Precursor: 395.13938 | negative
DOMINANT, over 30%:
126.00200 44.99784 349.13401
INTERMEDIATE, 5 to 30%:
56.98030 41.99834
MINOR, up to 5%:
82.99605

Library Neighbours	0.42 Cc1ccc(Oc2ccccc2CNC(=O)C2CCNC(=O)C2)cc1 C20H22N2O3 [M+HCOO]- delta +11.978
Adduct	[M+HCOO]-
Neutral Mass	350.1413
Formula	C16H22N4O3S
Diagnostic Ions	41.99834 = cyanate
Smiles	CN1CCC(N2CCC(NC(=O)c3ccc(C(N)=O)s3)CC2)C1=O
Instrument	Orbitrap ID-X, MSn scans merged into one pseudo-MS2
Collision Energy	merged NCE 15/20/40/60
